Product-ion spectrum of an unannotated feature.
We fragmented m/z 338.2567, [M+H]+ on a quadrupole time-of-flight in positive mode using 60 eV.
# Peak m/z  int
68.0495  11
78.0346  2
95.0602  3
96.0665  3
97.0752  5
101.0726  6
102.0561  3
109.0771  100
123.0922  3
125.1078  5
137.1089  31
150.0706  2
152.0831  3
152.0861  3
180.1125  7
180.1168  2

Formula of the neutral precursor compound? C17H31N5O2. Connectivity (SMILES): CCN(CC(=O)NC(C)(C)C)C(=O)NCc1c(C)nn(CC)c1C.
